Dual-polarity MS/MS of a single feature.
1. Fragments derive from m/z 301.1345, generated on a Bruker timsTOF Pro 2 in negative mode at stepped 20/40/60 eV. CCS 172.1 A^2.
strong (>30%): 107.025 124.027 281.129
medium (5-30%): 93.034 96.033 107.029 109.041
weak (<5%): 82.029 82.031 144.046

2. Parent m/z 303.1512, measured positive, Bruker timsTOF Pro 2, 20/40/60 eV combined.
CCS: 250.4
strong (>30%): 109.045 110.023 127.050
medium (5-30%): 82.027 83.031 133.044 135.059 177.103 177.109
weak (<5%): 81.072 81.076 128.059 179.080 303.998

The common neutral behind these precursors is 302.1418 from 301.1345 as [M-H]-, 302.1439 from 303.1512 as [M+H]+.
Formula	C17H19FN2O2
Fragments	from the [M-H]- precursor, 281.129 C17H17N2O2-, 124.027 C5H4N2O2-, 109.041 C5H5N2O-, 107.029 C7H4F-, 107.025 C5H3N2O-
Name	N-[cyclopentyl(2-fluorophenyl)methyl]-2-(1,2-oxazol-3-yl)acetamide
Smiles	O=C(Cc1ccon1)NC(c1ccccc1F)C1CCCC1
